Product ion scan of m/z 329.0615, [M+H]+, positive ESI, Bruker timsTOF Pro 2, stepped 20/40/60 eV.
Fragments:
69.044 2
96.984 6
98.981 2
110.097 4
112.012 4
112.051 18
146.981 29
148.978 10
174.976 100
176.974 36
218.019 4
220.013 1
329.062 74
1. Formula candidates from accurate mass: C13H11ClF2N4O2 (+1.1 ppm), C8H16F4N2O3S2 (+1.1 ppm), C11H16ClF2N2O3P (-3.9 ppm), C13H8N6O5 (-4.2 ppm), C8H13F5N2O4S (+7.9 ppm); 101 CHNOPSFCl formulas within 10 ppm
2. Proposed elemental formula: C13H11ClF2N4O2
3. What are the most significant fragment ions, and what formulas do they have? 218.019 C9H7ClF2NO+, 174.976 C7H2ClF2O+, 146.981 C6H2ClF2+, 112.051 C4H6N3O+, 112.012 C6H2F2+
4. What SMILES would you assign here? Cn1nc2n(c1=O)CCN(C(=O)c1ccc(F)c(Cl)c1F)C2
